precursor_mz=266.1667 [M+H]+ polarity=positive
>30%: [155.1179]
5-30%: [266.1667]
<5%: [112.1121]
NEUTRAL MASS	265.1590
CANDIDATE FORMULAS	C16H24ClN (-1.1 ppm), C14H20FN3O (+1.4 ppm), C12H25FNO2P (-4.8 ppm); 4 CHNOPSFCl formulas within 5 ppm
FORMULA	C14H20FN3O
PRECURSOR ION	C14H21FN3O+
GROUPS	primary amine, urea, benzene ring, piperidine, aryl fluoride
SMILES	NCCC1CCN(C(=O)Nc2cccc(F)c2)CC1
INSTRUMENT	Orbitrap ID-X
COLLISION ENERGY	NCE 15
